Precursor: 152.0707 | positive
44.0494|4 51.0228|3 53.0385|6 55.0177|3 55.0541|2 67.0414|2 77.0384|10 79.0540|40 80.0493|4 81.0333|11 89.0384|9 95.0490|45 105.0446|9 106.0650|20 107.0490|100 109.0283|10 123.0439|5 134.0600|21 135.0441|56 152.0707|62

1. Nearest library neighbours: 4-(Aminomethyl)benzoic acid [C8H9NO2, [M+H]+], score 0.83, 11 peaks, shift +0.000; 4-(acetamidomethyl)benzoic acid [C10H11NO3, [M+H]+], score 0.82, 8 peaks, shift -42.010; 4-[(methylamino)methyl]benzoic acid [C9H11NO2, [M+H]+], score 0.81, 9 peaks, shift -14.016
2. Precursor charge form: [M+H-H2O]+
3. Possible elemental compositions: C8H11NO3 (+0.6 ppm), C6H13F2NS (+1.8 ppm)
4. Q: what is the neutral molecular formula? C8H11NO3
5. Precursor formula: C8H10NO2+
6. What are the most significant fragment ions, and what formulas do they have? 135.0441 C8H7O2+, 107.0490 C7H7O+, 95.0490 C6H7O+
7. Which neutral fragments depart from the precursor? H3N (ammonia) to 135.0441
8. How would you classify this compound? Phenols / Benzenediols
9. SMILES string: OC(CN)c1ccc(O)c(O)c1
10. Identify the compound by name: norepinephrine
11. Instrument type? Orbitrap ID-X
12. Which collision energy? NCE 20/30/60 merged
